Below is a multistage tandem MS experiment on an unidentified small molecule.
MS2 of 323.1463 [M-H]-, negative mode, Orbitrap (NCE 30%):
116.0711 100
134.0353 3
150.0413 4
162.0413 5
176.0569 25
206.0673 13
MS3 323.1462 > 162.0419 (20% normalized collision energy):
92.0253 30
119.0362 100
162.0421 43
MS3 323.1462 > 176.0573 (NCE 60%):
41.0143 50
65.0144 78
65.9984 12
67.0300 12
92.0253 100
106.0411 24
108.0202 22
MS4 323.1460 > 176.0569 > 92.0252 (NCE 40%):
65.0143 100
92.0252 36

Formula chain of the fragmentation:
C13H19N6O4- -(C7H15NO3)-> C6H4N5O-
C13H19N6O4- -(C6H13NO3)-> C7H6N5O-
1. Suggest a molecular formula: C13H20N6O4
2. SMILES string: CC(C)C(N)C(=O)OCCOCn1cnc2c(=O)nc(N)[nH]c21
3. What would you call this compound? Valacyclovir
